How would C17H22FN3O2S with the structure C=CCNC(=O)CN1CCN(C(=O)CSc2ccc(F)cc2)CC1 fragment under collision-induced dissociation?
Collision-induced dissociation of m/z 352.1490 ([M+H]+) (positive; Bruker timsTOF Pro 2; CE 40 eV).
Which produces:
- (70.0657 3)
- (82.0653 3)
- (84.0683 5)
- (97.0763 5)
- (98.0840 3)
- (99.0921 100)
- (140.0947 4)
- (141.0174 33)
- (184.1453 11)
- (212.0545 16)
- (238.0709 9)
- (267.0968 38)
CCS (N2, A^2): 187.7
